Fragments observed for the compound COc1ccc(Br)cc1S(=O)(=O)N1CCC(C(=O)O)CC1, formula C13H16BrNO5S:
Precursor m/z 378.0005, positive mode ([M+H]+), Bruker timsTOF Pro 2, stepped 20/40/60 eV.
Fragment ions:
big peaks (> 30 %): 78.0464 [C6H6+] 82.0649 [C5H8N+] 154.9500 [C6H4Br+] 248.9222 [C7H6BrO3S+] 277.9491 [C8H9BrNO3S+] 331.9951 [C12H15BrNO3S+] 359.9900 [C13H15BrNO4S+] 378.0006 [C13H17BrNO5S+]. mid-size peaks (5–30 %): 77.0388 [C6H5+] 156.9649 [C6H6Br+].
